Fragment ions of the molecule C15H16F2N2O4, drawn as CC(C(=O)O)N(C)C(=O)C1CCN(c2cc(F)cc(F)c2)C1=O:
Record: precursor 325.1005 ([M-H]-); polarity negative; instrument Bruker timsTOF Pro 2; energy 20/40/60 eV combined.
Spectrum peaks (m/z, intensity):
- 102.0557 | 100 <C4H8NO2->
- 128.0315 | 4 <C6H4F2N->
- 168.0630 | 4 <C9H8F2N->
- 196.0575 | 19 <C10H8F2NO->
- 281.1115 | 13 <C14H15F2N2O2->
- 307.0891 | 3 <C15H13F2N2O3->
- 325.1002 | 5 <C15H15F2N2O4->
CCS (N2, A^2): 261.9
